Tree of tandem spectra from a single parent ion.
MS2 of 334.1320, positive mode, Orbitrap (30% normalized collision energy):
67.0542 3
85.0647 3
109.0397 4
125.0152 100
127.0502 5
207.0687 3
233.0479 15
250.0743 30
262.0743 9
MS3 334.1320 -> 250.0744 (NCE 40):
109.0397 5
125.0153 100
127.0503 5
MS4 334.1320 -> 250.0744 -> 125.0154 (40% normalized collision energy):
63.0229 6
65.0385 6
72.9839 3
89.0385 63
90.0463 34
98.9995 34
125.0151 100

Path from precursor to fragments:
C17H21ClN3O2+ -(C5H8O)-> C12H13ClN3O+ -(C5H7N3O)-> C7H6Cl+
{"adduct": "[M+H]+", "formula": "C17H20ClN3O2", "smiles": "Cc1cc(C(=O)NCc2ccccc2Cl)n(C2CCOCC2)n1"}
